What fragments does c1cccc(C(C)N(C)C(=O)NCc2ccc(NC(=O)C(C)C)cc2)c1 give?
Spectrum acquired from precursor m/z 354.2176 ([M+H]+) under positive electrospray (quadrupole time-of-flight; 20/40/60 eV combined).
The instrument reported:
* 77.039 -> 6
* 79.054 -> 5
* 87.055 -> 5
* 94.065 -> 5
* 103.054 -> 3
* 105.070 -> 60
* 106.066 -> 100
* 134.097 -> 3
* 164.108 -> 27
* 176.108 -> 26
* 191.118 -> 16
* 354.217 -> 6
